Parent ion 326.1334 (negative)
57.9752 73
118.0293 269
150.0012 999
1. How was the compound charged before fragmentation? [M-H]-
2. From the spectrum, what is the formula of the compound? C18H21N3OS
3. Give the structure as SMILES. COc1ccc(NC(=S)N2CCN(c3ccccc3)CC2)cc1
4. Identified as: N-(4-methoxyphenyl)-4-phenylpiperazine-1-carbothioamide
5. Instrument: Orbitrap ID-X
6. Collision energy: 60% (normalized)
